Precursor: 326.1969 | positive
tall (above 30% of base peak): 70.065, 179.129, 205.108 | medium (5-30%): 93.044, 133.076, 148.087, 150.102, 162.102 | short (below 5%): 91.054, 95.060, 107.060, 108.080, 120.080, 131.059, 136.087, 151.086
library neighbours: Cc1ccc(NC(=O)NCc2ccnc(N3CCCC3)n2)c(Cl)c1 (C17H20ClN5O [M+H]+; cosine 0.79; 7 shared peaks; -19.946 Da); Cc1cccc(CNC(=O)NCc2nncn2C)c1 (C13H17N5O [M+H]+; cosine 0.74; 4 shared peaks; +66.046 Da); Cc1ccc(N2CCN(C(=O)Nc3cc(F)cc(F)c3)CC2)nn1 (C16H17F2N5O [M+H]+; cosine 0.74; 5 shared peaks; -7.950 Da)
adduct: [M+H]+
candidate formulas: C18H23N5O (-2.0 ppm), C17H27NO5 (+2.2 ppm), C15H29F2NO2S (+2.8 ppm), C15H32FNOS2 (-4.0 ppm), C12H28ClN5O3 (+4.8 ppm); 10 CHNOPSFCl formulas within 5 ppm
formula: C18H23N5O
fragments: 205.108 C10H13N4O+; 179.129 C9H15N4+; 150.102 C8H12N3+; 148.087 C8H10N3+; 70.065 C4H8N+
smiles: Cc1ccc(NC(=O)NCc2nccc(N3CCCC3)n2)c(C)c1
instrument: Orbitrap ID-X
collision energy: NCE 60
